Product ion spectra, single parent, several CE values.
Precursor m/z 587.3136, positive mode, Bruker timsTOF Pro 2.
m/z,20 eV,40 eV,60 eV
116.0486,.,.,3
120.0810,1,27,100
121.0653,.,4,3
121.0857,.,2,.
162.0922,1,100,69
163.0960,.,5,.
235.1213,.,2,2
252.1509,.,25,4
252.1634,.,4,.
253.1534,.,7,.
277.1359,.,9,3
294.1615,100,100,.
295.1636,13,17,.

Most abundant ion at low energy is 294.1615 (C18H20N3O+); at high energy it is 120.0810 (C8H10N+).
{"adduct": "[2M+H]+", "formula": "C18H19N3O", "smiles": "N(CCc1ccc(NC(C)=O)cc1)Cc1cccc(C#N)c1"}
